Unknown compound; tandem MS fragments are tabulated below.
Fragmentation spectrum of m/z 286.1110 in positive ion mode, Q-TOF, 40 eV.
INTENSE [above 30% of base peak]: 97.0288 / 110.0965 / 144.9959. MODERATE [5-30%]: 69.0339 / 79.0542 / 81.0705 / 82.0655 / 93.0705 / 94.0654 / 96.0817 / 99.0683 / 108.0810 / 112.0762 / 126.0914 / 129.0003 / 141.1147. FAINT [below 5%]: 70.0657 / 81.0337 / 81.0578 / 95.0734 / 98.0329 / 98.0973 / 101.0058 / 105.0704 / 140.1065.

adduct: [M+H]+
formula: C13H19NO4S
smiles: Cc1ccc(S(=O)(=O)N2CCOCC2(C)C2CC2)o1
